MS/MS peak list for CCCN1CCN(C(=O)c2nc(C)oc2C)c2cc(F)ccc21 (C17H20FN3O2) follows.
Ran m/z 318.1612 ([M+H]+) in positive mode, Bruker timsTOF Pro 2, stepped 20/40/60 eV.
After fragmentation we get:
82.0298 | 123; 96.0444 | 22; 124.0407 | 1000
137.0522 | 46; 149.0521 | 21; 150.0596 | 48
164.0750 | 30; 165.0831 | 441; 193.1145 | 102
194.1221 | 270; 260.1206 | 22; 318.1622 | 297
